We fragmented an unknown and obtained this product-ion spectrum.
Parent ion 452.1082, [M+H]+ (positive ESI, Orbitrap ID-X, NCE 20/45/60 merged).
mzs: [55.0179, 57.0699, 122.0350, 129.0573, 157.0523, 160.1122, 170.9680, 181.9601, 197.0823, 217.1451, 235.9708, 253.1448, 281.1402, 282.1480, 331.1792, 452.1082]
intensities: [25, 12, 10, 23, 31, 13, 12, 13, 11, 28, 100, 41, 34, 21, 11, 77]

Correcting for [M+H]+, the parent compound comes out at 452.1082 - 1.0073 = 451.1009 Da.
Elemental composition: C22H22BrN5O, +0.3 ppm, RDBE 14.
The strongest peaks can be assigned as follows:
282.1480 C16H18N4O+, loss of C6H5BrN
281.1402 C16H17N4O+, loss of C6H6BrN
253.1448 C15H17N4+, loss of C7H6BrNO
181.9601 C7H5BrN+, loss of C15H18N4O
170.9680 C6H6BrN+, loss of C16H17N4O
Here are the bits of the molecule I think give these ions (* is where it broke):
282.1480 *Cc1cc(=O)n2[nH]c(-c3ccc(C(C)(C)C)cc3)nc2n1
281.1402 *Cc1cc(=O)n2[nH]c(-c3ccc(C(C)(C)C)cc3)nc2n1
181.9601 *CNc1ccc(Br)cc1
170.9680 *Nc1ccc(Br)cc1
Final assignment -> 5-{[(4-BROMOPHENYL)AMINO]METHYL}-2-(4-TERT-BUTYLPHENYL)-4H,7H-[1,2,4]TRIAZOLO[1,5-A]PYRIMIDIN-7-ONE, C22H22BrN5O, CC(C)(C)c1ccc(-c2nc3nc(CNc4ccc(Br)cc4)cc(=O)n3[nH]2)cc1
